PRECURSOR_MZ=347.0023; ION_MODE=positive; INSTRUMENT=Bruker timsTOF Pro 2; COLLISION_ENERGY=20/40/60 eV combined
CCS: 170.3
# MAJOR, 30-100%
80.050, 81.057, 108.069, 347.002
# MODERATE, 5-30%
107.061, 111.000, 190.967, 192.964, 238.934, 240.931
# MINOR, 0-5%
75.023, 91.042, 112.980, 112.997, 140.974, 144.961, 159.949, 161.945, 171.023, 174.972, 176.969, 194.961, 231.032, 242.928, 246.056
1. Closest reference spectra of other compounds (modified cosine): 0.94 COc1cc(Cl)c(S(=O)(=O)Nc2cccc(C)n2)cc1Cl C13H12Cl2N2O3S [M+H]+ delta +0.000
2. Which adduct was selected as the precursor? [M+H]+
3. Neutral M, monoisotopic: 345.9946
4. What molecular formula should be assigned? C13H12Cl2N2O3S
5. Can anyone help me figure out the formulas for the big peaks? 108.069 C6H8N2+, 107.061 C6H7N2+, 80.050 C5H6N+
6. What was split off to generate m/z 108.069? C7H5Cl2O3S
7. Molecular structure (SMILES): COc1c(S(=O)(=O)Nc2cccc(C)n2)ccc(Cl)c1Cl
